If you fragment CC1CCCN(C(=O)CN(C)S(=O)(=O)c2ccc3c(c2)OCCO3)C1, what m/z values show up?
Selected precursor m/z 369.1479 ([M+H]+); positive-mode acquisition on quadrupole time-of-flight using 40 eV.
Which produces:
BEGIN PEAKS
98.097 / 0.03
107.013 / 0.12
112.112 / 0.02
135.045 / 1.00
151.040 / 0.19
163.051 / 0.07
199.007 / 0.98
201.004 / 0.06
242.048 / 0.05
END PEAKS
Ion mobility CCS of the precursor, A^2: 187.1
